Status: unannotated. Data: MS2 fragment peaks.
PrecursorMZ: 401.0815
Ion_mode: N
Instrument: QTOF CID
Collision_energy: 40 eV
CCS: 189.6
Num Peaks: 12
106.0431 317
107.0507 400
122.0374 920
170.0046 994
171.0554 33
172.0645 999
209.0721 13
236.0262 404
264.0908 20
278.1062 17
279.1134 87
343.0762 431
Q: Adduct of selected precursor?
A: [M-H]-
Q: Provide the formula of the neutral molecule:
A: C19H18N2O6S
Q: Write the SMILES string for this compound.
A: Cc1cc(S(=O)(=O)Nc2ccc3oc(C4CC4)nc3c2)ccc1OCC(=O)O
